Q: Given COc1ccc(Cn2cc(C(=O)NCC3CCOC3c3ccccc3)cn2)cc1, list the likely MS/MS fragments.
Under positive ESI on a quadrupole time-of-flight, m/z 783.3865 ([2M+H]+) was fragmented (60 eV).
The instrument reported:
115.056 5
121.065 100 C8H9O+
215.082 42 C12H11N2O2+
244.109 5 C13H14N3O2+
Ion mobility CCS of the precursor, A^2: 272.6
